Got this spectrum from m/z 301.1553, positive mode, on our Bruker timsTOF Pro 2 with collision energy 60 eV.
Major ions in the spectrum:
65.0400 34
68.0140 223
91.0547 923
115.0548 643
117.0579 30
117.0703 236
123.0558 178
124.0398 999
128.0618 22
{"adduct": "[M+H]+", "neutral_mass": "300.1474", "formula": "C17H20N2O3", "rdbe": "9", "smiles": "n1coc(CC)c1C(=O)N1CCOC(Cc2ccccc2)C1"}
